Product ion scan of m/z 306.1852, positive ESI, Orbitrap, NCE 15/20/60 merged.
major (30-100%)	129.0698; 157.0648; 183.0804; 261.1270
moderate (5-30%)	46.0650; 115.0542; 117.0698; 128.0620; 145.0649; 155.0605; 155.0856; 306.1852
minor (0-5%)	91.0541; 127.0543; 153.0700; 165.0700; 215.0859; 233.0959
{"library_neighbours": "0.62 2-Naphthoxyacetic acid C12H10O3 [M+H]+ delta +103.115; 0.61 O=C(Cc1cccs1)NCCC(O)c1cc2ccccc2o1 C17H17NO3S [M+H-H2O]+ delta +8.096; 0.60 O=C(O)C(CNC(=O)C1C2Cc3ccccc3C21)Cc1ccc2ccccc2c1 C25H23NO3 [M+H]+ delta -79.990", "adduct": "[M+H]+", "neutral_mass": "305.1780", "candidate_formulas": "C21H23NO (-0.1 ppm), C13H25ClFN5 (-1.1 ppm), C11H21F2N7O (+1.2 ppm); 9 CHNOPSFCl formulas within 5 ppm", "formula": "C21H23NO", "precursor_ion": "C21H24NO+", "fragments": "261.1270 C19H17O+, 183.0804 C13H11O+, 157.0648 C11H9O+, 145.0649 C10H9O+, 129.0698 C10H9+", "diagnostic_ions": "91.0541 = benzyl/tropylium", "rdbe": "11", "smiles": "CN(C)C(CCOc1cccc2ccccc12)c1ccccc1", "name": "Dapoxetine"}
